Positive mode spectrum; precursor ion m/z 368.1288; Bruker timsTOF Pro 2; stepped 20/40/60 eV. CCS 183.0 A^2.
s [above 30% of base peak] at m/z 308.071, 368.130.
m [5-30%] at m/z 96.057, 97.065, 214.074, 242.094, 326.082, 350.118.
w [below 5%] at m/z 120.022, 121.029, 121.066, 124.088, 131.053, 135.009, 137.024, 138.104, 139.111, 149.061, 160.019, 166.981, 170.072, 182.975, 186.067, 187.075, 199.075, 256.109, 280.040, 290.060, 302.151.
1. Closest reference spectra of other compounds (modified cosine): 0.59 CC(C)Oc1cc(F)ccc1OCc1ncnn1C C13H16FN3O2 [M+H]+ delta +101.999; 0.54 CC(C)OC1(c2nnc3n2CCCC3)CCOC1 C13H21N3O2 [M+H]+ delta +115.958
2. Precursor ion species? [M+H]+
3. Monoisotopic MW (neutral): 367.1202
4. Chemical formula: C16H21N3O5S
5. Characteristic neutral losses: H2O (water) to 350.118; C3H6 (propene) to 326.082
6. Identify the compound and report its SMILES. c1(OCC)ccc(S(=O)(=O)Nc2cc(C)n(C(C)C)n2)cc1C(=O)O
